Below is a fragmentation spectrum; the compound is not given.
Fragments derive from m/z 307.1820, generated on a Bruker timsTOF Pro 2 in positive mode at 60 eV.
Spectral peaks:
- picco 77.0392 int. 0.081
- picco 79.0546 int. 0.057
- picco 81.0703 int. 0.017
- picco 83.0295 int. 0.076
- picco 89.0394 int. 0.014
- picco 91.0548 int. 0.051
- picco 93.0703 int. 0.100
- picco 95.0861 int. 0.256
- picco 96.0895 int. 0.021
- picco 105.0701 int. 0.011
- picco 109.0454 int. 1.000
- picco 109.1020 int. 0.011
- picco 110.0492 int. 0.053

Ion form [M+H]+; neutral M computed as 307.1820 - 1.0073 = 306.1747.
With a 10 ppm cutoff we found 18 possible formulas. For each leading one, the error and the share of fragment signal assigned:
C10H23FN8S -1.0 ppm, 98%
C17H23FN2O2 +1.2 ppm, 99%
C10H20F2N8O +6.2 ppm, 99%
C13H19FN8 +10.0 ppm, 96%
The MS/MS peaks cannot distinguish C17H23FN2O2 from C10H20F2N8O. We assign C17H23FN2O2 (+1.2 ppm error, RDBE 7).
Observed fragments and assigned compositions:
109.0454 C7H6F+, loss of C10H18N2O2; fluorobenzyl
95.0861 C7H11+, loss of C10H13FN2O2
93.0703 C7H9+, loss of C10H15FN2O2
79.0546 C6H7+, loss of C11H17FN2O2
Rough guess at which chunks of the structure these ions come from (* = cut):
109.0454 *Cc1ccccc1F
93.0703 *Cc1ccccc1*
79.0546 *c1ccccc1*
Our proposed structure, O=C(NCc1ccccc1F)NC1CCCC12CCOCC2, matches the formula C17H23FN2O2.
